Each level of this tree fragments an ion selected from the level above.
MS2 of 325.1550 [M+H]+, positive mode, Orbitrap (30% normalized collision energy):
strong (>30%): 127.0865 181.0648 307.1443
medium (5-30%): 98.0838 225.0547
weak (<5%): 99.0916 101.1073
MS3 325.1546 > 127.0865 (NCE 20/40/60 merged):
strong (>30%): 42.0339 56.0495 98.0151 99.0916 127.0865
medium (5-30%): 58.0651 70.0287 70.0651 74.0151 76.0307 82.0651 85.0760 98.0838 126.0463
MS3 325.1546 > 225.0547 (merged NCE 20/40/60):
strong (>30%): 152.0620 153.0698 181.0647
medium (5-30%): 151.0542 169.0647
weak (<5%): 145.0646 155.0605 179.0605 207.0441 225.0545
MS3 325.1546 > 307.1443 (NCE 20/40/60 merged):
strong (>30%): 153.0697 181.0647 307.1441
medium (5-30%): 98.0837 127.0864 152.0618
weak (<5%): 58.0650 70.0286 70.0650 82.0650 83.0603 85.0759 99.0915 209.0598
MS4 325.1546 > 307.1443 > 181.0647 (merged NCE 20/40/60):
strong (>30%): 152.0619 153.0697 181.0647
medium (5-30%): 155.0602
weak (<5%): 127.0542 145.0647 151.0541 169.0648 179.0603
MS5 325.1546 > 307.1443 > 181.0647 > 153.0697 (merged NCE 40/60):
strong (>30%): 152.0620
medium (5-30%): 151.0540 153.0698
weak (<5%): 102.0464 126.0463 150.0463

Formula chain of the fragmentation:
C19H21N2O3+ -(C13H10O2)-> C6H11N2O+
C19H21N2O3+ -(C5H12N2)-> C14H9O3+
C19H21N2O3+ -(H2O)-> C19H19N2O2+ -(C6H10N2O)-> C13H9O+ -(CO)-> C12H9+
{"formula": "C19H20N2O3", "smiles": "c1(C(=O)N2CCN(C)CC2)ccccc1-c1ccccc1C(=O)O"}
